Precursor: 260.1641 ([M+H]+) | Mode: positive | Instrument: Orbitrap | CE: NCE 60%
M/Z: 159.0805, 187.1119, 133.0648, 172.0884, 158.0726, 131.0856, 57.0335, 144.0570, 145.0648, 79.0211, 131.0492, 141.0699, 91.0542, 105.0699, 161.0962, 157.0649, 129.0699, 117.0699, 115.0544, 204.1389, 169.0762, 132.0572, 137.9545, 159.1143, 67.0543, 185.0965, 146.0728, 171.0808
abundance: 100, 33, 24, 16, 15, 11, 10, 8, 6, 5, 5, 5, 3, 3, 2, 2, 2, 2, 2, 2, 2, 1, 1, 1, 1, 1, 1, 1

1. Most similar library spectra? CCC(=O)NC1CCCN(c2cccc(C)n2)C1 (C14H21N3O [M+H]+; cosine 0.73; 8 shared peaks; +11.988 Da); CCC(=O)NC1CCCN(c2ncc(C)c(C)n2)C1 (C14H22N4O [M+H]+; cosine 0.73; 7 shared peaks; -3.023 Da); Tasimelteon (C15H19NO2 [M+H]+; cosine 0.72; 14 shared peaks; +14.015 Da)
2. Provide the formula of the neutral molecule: C16H21NO2
3. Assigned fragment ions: 187.1119 C13H15O+; 159.0805 C11H11O+; 133.0648 C9H9O+
4. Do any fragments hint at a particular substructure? 91.0542 = benzyl/tropylium
5. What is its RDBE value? 7
6. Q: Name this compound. Ramelteon
7. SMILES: CCC(=O)NCCC1CCc2ccc3c(c21)CCO3
